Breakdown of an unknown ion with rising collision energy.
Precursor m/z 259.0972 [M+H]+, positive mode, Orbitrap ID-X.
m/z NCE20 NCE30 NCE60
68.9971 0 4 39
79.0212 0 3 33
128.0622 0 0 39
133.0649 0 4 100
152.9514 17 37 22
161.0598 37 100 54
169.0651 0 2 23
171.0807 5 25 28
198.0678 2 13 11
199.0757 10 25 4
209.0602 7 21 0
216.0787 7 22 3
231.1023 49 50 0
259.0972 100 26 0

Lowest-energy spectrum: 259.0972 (C15H15O4+) on top. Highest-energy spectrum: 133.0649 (C9H9O+) on top.
- Note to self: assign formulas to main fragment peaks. 231.1023 C14H15O3+, 216.0787 C13H12O3+, 209.0602 C14H9O2+, 199.0757 C13H11O2+, 198.0678 C13H10O2+, 171.0807 C12H11O+, 169.0651 C12H9O+, 133.0649 C9H9O+
- Which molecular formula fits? C15H14O4
- Biosynthetic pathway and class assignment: Shikimates and Phenylpropanoids / Styrylpyrones / Kavalactones and derivatives
- Any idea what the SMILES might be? COc1ccc(C=Cc2cc(OC)cc(=O)o2)cc1
- Give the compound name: Yangonin
- Known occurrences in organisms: Piper methysticum, Piper majusculum
